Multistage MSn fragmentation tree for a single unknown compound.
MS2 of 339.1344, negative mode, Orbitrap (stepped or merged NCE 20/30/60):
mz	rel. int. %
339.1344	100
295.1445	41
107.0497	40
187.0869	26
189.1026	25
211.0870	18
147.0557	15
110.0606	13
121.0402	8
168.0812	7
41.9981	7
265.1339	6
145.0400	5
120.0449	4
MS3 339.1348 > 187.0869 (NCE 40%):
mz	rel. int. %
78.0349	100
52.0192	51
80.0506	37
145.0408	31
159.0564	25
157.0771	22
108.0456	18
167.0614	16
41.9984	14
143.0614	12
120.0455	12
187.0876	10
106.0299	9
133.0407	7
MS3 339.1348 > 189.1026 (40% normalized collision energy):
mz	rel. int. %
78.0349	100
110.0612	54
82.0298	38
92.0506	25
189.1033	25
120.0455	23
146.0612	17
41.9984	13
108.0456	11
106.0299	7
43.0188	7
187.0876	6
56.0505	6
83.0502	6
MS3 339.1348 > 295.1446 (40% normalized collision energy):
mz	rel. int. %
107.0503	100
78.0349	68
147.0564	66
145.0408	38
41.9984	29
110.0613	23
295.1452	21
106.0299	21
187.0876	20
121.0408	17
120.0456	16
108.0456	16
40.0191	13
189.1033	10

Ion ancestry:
C19H19N2O4- -(C8H8O3)-> C11H11N2O-
C19H19N2O4- -(C8H6O3)-> C11H13N2O-
C19H19N2O4- -(CO2)-> C18H19N2O2-
Adduct	[M-H]-
Formula	C19H20N2O4
Smiles	O=C(O)c1cncc(C(=O)N2CCC(COCc3ccccc3)C2)c1
